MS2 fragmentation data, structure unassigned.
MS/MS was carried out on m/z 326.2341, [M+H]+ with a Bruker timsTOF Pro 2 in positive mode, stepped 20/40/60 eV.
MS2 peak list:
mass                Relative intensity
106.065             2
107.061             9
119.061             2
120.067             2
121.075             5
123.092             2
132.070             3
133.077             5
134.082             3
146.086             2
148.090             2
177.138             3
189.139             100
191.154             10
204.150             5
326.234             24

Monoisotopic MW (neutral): 325.2266. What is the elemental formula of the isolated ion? C19H28N5+. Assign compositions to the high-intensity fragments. 191.154 C12H19N2+; 189.139 C12H17N2+; 107.061 C6H7N2+. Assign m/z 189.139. C12H17N2+. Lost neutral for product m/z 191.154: C7H9N3. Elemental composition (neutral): C19H27N5. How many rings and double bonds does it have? 9. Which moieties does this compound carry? secondary amine; aniline nitrogen; pyridine. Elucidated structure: n1cc(CNC(C)c2nccnc2C)ccc1N1CCCCCC1.
